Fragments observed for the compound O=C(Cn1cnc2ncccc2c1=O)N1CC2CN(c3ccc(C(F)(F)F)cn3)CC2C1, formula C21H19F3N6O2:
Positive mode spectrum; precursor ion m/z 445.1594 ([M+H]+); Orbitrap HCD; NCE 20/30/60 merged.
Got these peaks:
# weak [up to 5%]
130.040 [C7H4N3+]	131.024 [C7H3N2O+]	207.073 [C11H9F2N2+]	267.068
# medium [5 to 30%]
128.030 [C6H4F2N+]	148.050 [C7H6N3O+]	160.050 [C8H6N3O+]	188.045 [C9H6N3O2+]	238.115 [C12H14F2N3+]	445.159 [C21H20F3N6O2+]
# strong [over 30%]
178.061	425.153 [C21H19F2N6O2+]
